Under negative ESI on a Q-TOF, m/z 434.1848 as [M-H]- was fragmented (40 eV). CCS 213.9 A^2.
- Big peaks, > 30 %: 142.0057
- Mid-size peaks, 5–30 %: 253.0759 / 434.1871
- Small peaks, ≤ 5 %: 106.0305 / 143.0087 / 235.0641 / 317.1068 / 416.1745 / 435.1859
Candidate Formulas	C22H30ClN3O4 (-0.9 ppm), C17H33ClF3N3O2S (-3.1 ppm), C25H29ClF3N (-4.6 ppm), C15H33NO13 (-7.2 ppm); 143 CHNOPSFCl formulas within 10 ppm
Formula	C22H30ClN3O4
Precursor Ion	C22H29ClN3O4-
Fragments	416.1745 C22H27ClN3O3-, 253.0759 C12H14ClN2O2-, 142.0057 C6H5ClNO-
Name	1-(1-butanoylpiperidine-3-carbonyl)-N-(5-chloro-2-hydroxyphenyl)piperidine-4-carboxamide
Smiles	CCCC(=O)N1CCCC(C(=O)N2CCC(C(=O)Nc3cc(Cl)ccc3O)CC2)C1
